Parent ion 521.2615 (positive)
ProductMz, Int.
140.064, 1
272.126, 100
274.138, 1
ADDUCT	[2M+Na]+
NEUTRAL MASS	249.1365
FORMULA	C14H19NO3
FRAGMENTS	272.126 C14H19NNaO3+
SMILES	COc1ccccc1CC(=O)N1CCCC(O)C1
INSTRUMENT	Bruker timsTOF Pro 2
COLLISION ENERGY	20 eV
CCS	211.3
